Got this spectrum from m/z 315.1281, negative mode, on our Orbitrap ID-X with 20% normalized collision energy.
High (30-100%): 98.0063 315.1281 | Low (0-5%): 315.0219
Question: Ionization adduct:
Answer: [M-H]-
Question: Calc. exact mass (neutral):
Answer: 316.1358
Question: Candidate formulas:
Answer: C16H20N4OS (-1.3 ppm), C11H20F4N4S (+2.8 ppm), C9H17FN10S (+3.6 ppm), C13H26F2O2S2 (+3.6 ppm); 22 CHNOPSFCl formulas within 5 ppm
Question: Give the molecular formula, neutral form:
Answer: C16H20N4OS
Question: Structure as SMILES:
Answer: O=C(NCC1CCN(c2ccccn2)CC1)Nc1cccs1
